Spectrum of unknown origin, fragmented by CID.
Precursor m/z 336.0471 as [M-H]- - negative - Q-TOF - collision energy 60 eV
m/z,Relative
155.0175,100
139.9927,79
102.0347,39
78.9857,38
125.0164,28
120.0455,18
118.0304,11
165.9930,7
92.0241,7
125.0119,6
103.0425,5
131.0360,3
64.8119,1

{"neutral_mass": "337.0539", "precursor_ion": "C16H15ClNO3S-", "fragments": "155.0175 C7H7O2S-; 125.0164 C7H6Cl-; 103.0425 C7H5N-; 102.0347 C7H4N-; 78.9857 CH3O2S-", "formula": "C16H16ClNO3S", "rdbe": "9", "groups": "amide, benzene ring, aryl chloride", "smiles": "CS(=O)(=O)c1ccc(CNC(=O)Cc2ccc(Cl)cc2)cc1"}
